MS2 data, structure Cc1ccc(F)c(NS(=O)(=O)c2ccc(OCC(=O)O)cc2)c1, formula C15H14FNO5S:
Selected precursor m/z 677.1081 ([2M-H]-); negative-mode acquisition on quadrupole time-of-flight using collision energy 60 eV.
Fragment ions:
93.0342 13 C6H5O-
108.0209 7
123.0504 9
280.0451 100 C13H11FNO3S-
CCS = 233.6
